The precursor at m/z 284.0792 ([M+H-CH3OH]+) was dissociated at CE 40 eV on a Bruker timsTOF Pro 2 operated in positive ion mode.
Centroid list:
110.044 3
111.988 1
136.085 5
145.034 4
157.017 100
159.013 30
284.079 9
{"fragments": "157.017 C6H6ClN2O+; 136.085 C7H10N3+", "formula": "C13H18ClN3O4", "rdbe": "6", "groups": "carboxylic acid, amide, methoxy, pyrrolidine, pyrazole, aryl chloride", "smiles": "COCC1(C(=O)O)CCCN1C(=O)c1nn(C)c(C)c1Cl", "name": "1-(4-chloro-1,5-dimethyl-1H-pyrazole-3-carbonyl)-2-(methoxymethyl)pyrrolidine-2-carboxylic acid"}
